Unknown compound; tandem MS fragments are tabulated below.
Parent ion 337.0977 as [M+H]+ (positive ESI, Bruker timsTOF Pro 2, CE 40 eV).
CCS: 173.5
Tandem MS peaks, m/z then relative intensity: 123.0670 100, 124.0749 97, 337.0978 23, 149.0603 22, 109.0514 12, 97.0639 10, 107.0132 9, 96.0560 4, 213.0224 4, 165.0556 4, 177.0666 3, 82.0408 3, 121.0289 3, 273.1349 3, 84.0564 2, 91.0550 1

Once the [M+H]+ adduct is accounted for, M = 337.0977 - 1.0073 = 336.0904 Da.
Taking C14H16N4O4S from the 96 candidates at 10 ppm (+3.6 ppm error, RDBE 9).
Explaining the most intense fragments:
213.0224 C10H5N4S+, loss of C4H12O4
149.0603 C9H9O2+, loss of C5H8N4O2S
123.0670 C5H7N4+, loss of C9H10O4S
109.0514 C4H5N4+, loss of C10H12O4S
107.0132 C6H3O2+, loss of C8H14N4O2S
96.0560 C4H6N3+, loss of C10H11NO4S
Fragments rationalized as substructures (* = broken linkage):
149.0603 *c1ccc2c(c1)OCCCO2
123.0670 *N1CCCn2ncnc21
96.0560 *CCn1ncnc1*
Our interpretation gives 4-(3,4-dihydro-2H-1,5-benzodioxepine-7-sulfonyl)-4H,5H,6H,7H-[1,2,4]triazolo[1,5-a]pyrimidine (C14H16N4O4S): O=S(=O)(c1ccc2c(c1)OCCCO2)N1CCCn2ncnc21
